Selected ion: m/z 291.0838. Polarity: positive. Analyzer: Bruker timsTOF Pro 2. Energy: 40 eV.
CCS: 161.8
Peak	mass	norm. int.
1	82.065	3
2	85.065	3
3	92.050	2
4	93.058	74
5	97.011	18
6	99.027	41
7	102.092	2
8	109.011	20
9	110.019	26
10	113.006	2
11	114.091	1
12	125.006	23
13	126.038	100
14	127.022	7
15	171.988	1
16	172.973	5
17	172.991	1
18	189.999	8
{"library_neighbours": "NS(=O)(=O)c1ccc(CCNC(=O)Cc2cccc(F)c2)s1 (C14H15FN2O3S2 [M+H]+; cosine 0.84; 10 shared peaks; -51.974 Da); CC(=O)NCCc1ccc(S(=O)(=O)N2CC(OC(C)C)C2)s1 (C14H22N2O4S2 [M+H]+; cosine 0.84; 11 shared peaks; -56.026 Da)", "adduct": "[M+H]+", "formula": "C11H18N2O3S2", "fragments": "189.999 C6H8NO2S2+, 172.973 C6H5O2S2+, 126.038 C6H8NS+, 110.019 C6H6S+, 109.011 C6H5S+, 99.027 C5H7S+, 97.011 C5H5S+, 93.058 C6H7N+", "smiles": "CC(C)CC(=O)NCCc1ccc(S(N)(=O)=O)s1", "name": "3-methyl-N-[2-(5-sulfamoylthiophen-2-yl)ethyl]butanamide"}
